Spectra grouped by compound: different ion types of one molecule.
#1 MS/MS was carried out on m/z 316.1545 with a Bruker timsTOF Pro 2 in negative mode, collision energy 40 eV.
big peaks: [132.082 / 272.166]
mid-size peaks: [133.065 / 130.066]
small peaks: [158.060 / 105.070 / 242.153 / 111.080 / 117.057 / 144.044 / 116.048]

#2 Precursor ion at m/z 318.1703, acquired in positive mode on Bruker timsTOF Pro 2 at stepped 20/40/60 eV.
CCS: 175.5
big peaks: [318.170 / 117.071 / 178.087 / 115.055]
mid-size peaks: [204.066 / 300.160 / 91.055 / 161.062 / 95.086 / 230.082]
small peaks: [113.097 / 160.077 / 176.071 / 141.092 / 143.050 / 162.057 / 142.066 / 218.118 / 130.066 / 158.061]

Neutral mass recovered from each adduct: 317.1618 from 316.1545 as [M-H]-; 317.1630 from 318.1703 as [M+H]+.
1. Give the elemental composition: C18H23NO4
2. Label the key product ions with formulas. from the [M-H]- precursor, 272.166 C17H22NO2-; 158.060 C10H8NO-; 133.065 C9H9O-; 132.082 C9H10N-; 130.066 C9H8N-
3. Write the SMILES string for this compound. CCC1OCCCC1C(=O)N1CCc2c(cccc2C(=O)O)C1
